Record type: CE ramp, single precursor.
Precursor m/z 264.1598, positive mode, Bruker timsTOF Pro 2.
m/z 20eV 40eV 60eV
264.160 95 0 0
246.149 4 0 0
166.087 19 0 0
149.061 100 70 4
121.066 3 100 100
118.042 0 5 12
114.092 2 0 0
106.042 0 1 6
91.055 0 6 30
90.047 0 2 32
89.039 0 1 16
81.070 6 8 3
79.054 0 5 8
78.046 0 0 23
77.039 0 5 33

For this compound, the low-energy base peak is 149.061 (C9H9O2+) and the high-energy base peak is 121.066 (C8H9O+).
Adduct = [M+H]+
Fragments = 166.087 C9H12NO2+; 149.061 C9H9O2+; 121.066 C8H9O+; 118.042 C8H6O+; 91.055 C7H7+; 90.047 C7H6+; 89.039 C7H5+; 78.046 C6H6+
Formula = C15H21NO3
Smiles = C1(CO)CCCC1NCc1ccc(C(=O)OC)cc1
